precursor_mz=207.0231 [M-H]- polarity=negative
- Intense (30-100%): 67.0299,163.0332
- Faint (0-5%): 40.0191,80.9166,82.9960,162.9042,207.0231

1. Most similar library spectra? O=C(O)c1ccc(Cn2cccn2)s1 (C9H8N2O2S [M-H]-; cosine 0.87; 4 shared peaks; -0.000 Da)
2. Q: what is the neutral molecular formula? C9H8N2O2S
3. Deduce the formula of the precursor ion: C9H7N2O2S-
4. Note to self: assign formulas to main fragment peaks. 163.0332 C8H7N2S-, 82.9960 C4H3S-, 67.0299 C3H3N2-
5. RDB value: 7
6. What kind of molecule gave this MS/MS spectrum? Organoheterocyclic compounds > Thiophenes > Thiophene carboxylic acids and derivatives
7. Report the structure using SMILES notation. O=C(O)c1cc(Cn2cccn2)cs1
8. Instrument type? Orbitrap ID-X, MSn scans merged into one pseudo-MS2
9. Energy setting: stepped or merged NCE 15/20/40/60
